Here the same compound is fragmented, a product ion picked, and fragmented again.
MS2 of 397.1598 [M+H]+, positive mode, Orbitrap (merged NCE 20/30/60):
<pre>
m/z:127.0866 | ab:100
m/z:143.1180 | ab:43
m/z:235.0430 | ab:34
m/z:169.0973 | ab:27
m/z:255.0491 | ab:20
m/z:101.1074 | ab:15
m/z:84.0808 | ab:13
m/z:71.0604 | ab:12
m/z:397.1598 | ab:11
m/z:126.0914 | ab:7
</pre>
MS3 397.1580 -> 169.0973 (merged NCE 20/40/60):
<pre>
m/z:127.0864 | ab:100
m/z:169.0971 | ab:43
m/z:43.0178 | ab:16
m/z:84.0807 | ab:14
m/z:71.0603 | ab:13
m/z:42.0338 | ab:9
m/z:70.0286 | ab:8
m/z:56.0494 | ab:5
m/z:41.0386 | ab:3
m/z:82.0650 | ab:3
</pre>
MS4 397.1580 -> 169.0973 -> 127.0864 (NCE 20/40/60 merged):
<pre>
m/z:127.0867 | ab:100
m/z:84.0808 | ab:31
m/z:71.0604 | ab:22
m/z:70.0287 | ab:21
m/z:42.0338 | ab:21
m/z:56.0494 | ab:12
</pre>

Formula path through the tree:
C17H20F3N6O2+ -(C9H7F3N4)-> C8H13N2O2+ -(C2H2O)-> C6H11N2O+
Question: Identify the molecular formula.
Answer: C17H19F3N6O2
Question: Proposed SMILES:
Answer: CC(=O)N1CCN(C(=O)Nc2ccn(-c3ncccc3C(F)(F)F)n2)C(C)C1
